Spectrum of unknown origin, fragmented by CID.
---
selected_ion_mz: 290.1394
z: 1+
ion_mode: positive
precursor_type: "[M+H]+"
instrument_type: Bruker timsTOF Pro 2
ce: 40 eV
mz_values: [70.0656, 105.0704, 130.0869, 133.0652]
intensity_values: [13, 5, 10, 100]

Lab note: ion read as [M+H]+, so M = 290.1394 - 1.0073 = 289.1321 Da.
10 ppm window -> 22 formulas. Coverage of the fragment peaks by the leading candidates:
C9H19N7O2S +0.1 ppm, 100%
C16H19NO4 +2.5 ppm, 100%
C10H20N5O3P +6.0 ppm, 100%
Candidate C16H19NO4 preferred (+2.5 ppm, RDBE 8); candidates such as C9H19N7O2S achieve the same coverage only with more heteroatom kinds.
Assigned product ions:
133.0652 C9H9O+, loss of C7H11NO3
130.0869 C6H12NO2+, loss of C10H8O2
105.0704 C8H9+, loss of C8H11NO4
70.0656 C4H8N+, loss of C12H12O4; pyrrolinium (proline/pyrrolidine immonium)
Fragment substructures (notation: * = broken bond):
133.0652 *Cc1ccc2c(c1)CCO2
130.0869 *N1CCCC1CC(=O)O
70.0656 *C1CCCN1*
It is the C16H19NO4 compound drawn as O=C(O)CC1CCCN1C(=O)Cc1ccc2c(c1)CCO2.
A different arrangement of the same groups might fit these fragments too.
